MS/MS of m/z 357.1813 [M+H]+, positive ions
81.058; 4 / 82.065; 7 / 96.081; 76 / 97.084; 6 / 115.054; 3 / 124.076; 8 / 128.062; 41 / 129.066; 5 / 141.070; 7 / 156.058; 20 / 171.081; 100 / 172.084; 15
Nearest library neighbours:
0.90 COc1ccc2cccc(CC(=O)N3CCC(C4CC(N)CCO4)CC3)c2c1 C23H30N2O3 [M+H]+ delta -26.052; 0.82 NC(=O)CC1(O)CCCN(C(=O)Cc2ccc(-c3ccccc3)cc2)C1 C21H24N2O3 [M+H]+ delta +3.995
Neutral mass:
356.1736
Chemical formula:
C20H24N2O4
Give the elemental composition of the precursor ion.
C20H25N2O4+
Fragment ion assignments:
171.081 C12H11O+, 156.058 C11H8O+, 128.062 C10H8+, 124.076 C7H10NO+, 96.081 C6H10N+
Proposed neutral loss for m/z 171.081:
C8H14N2O3
Predicted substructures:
amide; alcohol; methoxy; benzene ring; piperidine
Output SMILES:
c1cc2cccc(CC(=O)N3CCCC(O)(CC(N)=O)C3)c2cc1OC
Instrument:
Bruker timsTOF Pro 2
CE:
60 eV
CCS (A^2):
183.5
